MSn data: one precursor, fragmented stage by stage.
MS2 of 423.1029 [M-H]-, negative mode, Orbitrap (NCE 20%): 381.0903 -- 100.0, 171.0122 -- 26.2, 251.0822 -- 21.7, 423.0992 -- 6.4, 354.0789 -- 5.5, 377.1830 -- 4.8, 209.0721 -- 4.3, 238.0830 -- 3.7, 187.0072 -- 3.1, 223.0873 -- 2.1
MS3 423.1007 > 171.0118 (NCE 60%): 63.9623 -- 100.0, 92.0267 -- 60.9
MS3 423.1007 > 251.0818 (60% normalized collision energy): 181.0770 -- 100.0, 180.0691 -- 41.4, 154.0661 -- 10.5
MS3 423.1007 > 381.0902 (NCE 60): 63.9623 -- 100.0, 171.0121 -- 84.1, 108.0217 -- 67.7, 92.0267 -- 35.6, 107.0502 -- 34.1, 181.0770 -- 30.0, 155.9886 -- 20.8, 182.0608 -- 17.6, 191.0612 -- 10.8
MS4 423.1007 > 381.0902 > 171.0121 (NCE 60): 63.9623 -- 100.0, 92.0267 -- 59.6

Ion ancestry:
C22H19N2O5S- -(C15H12N2O2)-> C7H7O3S-
C22H19N2O5S- -(C7H8O3S)-> C15H11N2O2-
C22H19N2O5S- -(C2H2O)-> C20H17N2O4S- -(C13H10N2O)-> C7H7O3S-
FORMULA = C22H20N2O5S
CLASS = Sulfanilides
SMILES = COc1ccc(S(=O)(=O)N(C(C)=O)c2ccccc2C=Cc2cc[n+]([O-])cc2)cc1
